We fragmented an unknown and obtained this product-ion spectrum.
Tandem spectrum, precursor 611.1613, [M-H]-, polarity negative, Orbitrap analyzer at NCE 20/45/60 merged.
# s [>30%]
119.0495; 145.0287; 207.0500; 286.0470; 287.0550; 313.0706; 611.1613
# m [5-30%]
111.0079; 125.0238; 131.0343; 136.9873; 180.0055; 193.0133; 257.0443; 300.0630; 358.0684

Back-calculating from [M-H]-, 611.1613 + 1.0073 yields a neutral mass of 612.1686 Da.
For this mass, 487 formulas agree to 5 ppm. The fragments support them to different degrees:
C28H31ClF2N2O9 -0.1 ppm, 100%
C24H27ClF6N6O4 -0.1 ppm, 100%
C32H25F5N2O5 +0.3 ppm, 100%
C27H32O16 -0.7 ppm, 100%
Candidate C27H32O16 preferred (-0.7 ppm, RDBE 12); candidates such as C32H25F5N2O5 achieve the same coverage only with more heteroatom kinds.
Fragment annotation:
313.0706 C17H13O6-, loss of C10H18O10
300.0630 C16H12O6-, loss of C11H19O10
287.0550 C15H11O6-, loss of C12H20O10
286.0470 C15H10O6-, loss of C12H21O10
207.0500 C7H11O7-, loss of C20H20O9
180.0055 C8H4O5-, loss of C19H27O11
136.9873 C6HO4-, loss of C21H30O12
131.0343 C5H7O4-, loss of C22H24O12
119.0495 C8H7O-, loss of C19H24O15
Biosynthetic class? Shikimates and Phenylpropanoids / Flavonoids
Conclusion: Hydroxysafflor Yellow A, C27H32O16, O=C1C(=C(O)C=Cc2ccc(O)cc2)C(O)=C(C2OC(CO)C(O)C(O)C2O)C(=O)C1(O)C1OC(CO)C(O)C(O)C1O.
